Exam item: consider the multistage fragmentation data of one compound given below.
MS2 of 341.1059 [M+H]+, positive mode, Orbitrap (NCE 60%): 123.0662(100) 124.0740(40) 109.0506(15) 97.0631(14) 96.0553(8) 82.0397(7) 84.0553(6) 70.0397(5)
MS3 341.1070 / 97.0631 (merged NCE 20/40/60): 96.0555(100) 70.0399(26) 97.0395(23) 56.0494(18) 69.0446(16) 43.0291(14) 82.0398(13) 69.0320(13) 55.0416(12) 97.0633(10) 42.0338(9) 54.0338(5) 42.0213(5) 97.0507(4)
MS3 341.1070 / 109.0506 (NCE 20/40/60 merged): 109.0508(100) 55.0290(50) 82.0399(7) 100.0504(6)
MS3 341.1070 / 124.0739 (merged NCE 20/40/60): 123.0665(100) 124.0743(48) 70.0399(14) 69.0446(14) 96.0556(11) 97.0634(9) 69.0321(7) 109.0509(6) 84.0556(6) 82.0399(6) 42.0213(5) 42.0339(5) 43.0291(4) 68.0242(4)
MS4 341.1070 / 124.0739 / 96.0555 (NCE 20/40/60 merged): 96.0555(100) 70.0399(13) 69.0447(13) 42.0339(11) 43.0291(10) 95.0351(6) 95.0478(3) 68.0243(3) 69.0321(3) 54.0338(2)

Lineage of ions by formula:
C17H17N4O2S+, minus C13H10NO2S gives C4H7N3+
C17H17N4O2S+, minus C13H12O2S gives C4H5N4+
C17H17N4O2S+, minus C12H9O2S gives C5H8N4+, minus CH2N gives C4H6N3+
Formula	C17H16N4O2S
Smiles	O=S(=O)(c1cccc(-c2ccccc2)c1)N1CCCn2ncnc21
